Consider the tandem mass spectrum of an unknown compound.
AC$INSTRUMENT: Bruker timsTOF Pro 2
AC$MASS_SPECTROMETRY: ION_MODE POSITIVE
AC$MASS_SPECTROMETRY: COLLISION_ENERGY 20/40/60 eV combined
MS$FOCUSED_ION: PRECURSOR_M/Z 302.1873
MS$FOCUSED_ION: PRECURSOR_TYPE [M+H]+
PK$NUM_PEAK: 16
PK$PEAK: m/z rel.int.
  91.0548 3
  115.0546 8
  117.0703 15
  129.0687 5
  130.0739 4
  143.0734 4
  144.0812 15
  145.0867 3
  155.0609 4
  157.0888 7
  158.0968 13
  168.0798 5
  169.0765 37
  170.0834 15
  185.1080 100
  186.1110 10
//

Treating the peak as [M+H]+ leaves a neutral of 302.1873 - 1.0073 = 301.1800 Da.
Tolerance 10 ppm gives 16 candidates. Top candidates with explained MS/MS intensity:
C8H25FN7O2P +2.9 ppm, 75%
C17H23N3O2 +3.3 ppm, 84%
C10H20FN9O +8.4 ppm, 72%
C17H23N3O2 was retained as the molecular formula: +3.3 ppm, RDBE 8, best fragment agreement.
Formulas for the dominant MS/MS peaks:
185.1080 C12H13N2+, loss of C5H11NO2
169.0765 C11H9N2+, loss of C6H15NO2
158.0968 C11H12N+, loss of C6H12N2O2
144.0812 C10H10N+, loss of C7H14N2O2
117.0703 C9H9+, loss of C8H15N3O2
All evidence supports C17H23N3O2 with the connectivity Cc1ccc(CNCC2(O)CCOC2)c(-c2cnn(C)c2)c1.
The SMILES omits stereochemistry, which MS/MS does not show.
